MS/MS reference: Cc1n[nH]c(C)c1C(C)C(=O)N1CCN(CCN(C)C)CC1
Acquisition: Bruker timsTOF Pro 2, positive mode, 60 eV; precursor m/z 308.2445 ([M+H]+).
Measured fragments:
72.0811 0.061 <C4H10N+> / 82.0657 0.053 <C5H8N+> / 97.0764 0.020 <C5H9N2+> / 98.0603 0.025 <C5H8NO+> / 113.1079 0.034 <C6H13N2+>
123.0921 1.000 <C7H11N2+>
